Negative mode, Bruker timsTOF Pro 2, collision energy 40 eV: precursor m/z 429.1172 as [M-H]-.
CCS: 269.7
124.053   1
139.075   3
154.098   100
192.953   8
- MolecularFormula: C18H24ClFN4O3S
- Annotate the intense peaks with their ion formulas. 192.953 C6H3ClFO2S-, 154.098 C7H12N3O-
- Compute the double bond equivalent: 8
- Best-matching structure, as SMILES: n1oc(CN(CC)CC)nc1C1(NS(=O)(=O)c2cc(F)cc(Cl)c2)CCCC1
